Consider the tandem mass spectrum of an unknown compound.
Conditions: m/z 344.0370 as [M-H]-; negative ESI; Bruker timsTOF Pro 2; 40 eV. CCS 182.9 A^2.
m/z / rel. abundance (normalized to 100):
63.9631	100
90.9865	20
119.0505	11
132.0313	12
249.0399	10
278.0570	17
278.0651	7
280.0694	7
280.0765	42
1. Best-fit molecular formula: C14H16ClNO5S
2. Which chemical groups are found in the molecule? amide, sulfone, benzene ring, aryl chloride
3. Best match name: 8-chloro-N-[(1,1-dioxo-1lambda6-thiolan-3-yl)methyl]-2,3-dihydro-1,4-benzodioxine-6-carboxamide
4. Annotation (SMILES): O=C(NCC1CCS(=O)(=O)C1)c1cc(Cl)c2c(c1)OCCO2
